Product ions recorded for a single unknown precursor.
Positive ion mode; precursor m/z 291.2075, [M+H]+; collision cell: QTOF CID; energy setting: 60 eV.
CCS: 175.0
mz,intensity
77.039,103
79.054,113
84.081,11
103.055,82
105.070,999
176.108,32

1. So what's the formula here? C17H26N2O2
2. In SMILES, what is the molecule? COC1CCN(CCNC(=O)Cc2ccc(C)cc2)CC1
